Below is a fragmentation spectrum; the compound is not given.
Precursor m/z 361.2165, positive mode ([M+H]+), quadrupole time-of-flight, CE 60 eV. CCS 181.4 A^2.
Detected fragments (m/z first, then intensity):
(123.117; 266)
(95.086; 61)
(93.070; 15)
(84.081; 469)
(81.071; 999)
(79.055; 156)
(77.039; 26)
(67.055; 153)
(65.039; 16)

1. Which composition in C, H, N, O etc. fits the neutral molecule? C17H32N2O4S
2. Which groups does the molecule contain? amide; alcohol; sulfonamide; piperidine
3. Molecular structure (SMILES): CN(C)S(=O)(=O)C1CCCN(C(=O)C(C)(C)C2CCC(O)CC2)C1
4. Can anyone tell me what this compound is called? 1-[2-(4-hydroxycyclohexyl)-2-methylpropanoyl]-N,N-dimethylpiperidine-3-sulfonamide
